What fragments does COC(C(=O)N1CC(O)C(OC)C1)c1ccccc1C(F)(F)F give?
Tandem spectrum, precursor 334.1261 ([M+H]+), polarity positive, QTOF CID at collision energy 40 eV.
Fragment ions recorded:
155.031  6;
159.042  23;
168.063  14;
175.037  2;
186.053  4;
188.069  4;
189.053  9;
198.053  5;
199.037  5;
226.049  4;
230.079  5;
233.105  5;
242.079  16;
252.063  6;
256.095  2;
274.106  100;
302.101  4
